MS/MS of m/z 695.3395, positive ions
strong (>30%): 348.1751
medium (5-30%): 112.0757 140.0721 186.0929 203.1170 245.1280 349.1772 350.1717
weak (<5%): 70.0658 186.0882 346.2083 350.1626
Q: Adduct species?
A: [2M+H]+
Q: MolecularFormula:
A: C18H25N3O2S
Q: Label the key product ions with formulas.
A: 203.1170 C12H15N2O+, 140.0721 C7H10NO2+, 112.0757 C6H10NO+
Q: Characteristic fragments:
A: 70.0658 = pyrrolinium (proline/pyrrolidine immonium)
Q: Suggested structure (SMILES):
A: CC(=O)N1CCCC1C(=O)Nc1cccc(CN2CCSCC2)c1
Q: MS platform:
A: Bruker timsTOF Pro 2
Q: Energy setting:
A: 20/40/60 eV combined
Q: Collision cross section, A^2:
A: 251.8
